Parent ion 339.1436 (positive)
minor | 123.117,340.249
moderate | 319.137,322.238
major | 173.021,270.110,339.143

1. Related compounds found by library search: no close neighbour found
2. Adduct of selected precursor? [M+H]+
3. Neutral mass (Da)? 338.1354
4. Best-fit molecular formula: C16H17F3N4O
5. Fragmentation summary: 319.137 C16H17F2N4O+, 270.110 C14H15F3NO+, 173.021 C8H4F3O+
6. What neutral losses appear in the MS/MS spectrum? FH (hydrogen fluoride) to 319.137
7. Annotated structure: O=C(c1ccc(C(F)F)c(F)c1)N1CCC(Cn2cncn2)CC1
8. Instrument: Bruker timsTOF Pro 2
9. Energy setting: 20 eV
10. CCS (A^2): 183.1
